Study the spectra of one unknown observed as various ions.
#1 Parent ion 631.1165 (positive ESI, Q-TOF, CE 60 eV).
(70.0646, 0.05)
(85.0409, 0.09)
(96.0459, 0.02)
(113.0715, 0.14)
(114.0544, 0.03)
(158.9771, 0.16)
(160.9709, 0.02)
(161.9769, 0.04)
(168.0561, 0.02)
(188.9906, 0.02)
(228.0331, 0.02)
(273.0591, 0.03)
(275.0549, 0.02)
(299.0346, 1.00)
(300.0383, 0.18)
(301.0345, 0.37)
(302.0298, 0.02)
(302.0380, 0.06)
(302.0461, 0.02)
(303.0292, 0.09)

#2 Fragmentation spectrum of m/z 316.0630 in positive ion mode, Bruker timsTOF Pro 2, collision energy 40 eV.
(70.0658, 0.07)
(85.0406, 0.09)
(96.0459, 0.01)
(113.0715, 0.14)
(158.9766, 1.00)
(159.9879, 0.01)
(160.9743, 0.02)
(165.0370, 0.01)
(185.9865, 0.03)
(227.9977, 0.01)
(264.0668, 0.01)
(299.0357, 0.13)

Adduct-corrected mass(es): 315.0546 from 631.1165 as [2M+H]+, 315.0557 from 316.0630 as [M+H]+.
Molecular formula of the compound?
C13H15Cl2N3O2
Product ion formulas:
from the [2M+H]+ precursor, 299.0346 C13H13Cl2N2O2+, 158.9771 C7H5Cl2+, 113.0715 C5H9N2O+, 85.0409 C3H5N2O+, 70.0646 C4H8N+
What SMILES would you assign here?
NC(=O)N1CCC(NC(=O)Cc2cccc(Cl)c2Cl)C1
